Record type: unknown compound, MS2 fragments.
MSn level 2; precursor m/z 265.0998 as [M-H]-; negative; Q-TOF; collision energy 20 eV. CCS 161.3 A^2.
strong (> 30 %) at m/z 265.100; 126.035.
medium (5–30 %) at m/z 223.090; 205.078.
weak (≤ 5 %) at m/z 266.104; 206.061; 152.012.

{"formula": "C13H15FN2O3", "groups": "amide, phenol, benzene ring, pyrrolidine, aryl fluoride", "smiles": "CC(=O)N1CCC(C(=O)Nc2cccc(F)c2O)C1"}
